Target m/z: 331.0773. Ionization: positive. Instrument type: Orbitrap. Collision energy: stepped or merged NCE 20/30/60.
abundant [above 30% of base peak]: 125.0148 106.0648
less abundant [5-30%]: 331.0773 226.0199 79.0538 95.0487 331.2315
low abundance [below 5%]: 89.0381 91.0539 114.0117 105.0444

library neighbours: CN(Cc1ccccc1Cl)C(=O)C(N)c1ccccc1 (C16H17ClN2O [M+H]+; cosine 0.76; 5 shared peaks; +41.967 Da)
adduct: [M+H]+
candidate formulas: C14H17ClFN2O2P (0.0 ppm), C12H20ClFO5S (-1.1 ppm), C16H15ClN4S (-1.7 ppm), C13H21ClF2OS2 (+3.0 ppm); 44 CHNOPSFCl formulas within 5 ppm
formula: C16H15ClN4S
fragments: 226.0199 C9H9ClN3S+; 125.0148 C7H6Cl+; 106.0648 C7H8N+; 89.0381 C7H5+; 79.0538 C6H7+
smiles: c1ccc(Cl)c(CSc2nncn2NCc2ccccc2)c1
